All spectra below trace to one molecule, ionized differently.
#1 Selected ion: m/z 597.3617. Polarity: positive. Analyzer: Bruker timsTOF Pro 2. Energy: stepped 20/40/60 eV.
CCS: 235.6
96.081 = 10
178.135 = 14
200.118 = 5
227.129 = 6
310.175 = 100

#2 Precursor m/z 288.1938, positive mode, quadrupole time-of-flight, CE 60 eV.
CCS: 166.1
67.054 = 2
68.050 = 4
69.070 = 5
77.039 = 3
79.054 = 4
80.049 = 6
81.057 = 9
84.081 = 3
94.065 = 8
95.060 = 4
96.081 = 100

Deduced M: 287.1862 from 597.3617 as [2M+Na]+, 287.1865 from 288.1938 as [M+H]+.
1. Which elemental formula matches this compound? C14H21N7
2. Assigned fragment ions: from the [M+H]+ precursor, 96.081 C6H10N+; 94.065 C6H8N+; 81.057 C5H7N+; 80.049 C5H6N+; 69.070 C5H9+
3. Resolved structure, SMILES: Cc1cnn(CC2CCCN2Cc2nnnn2C2CC2)c1
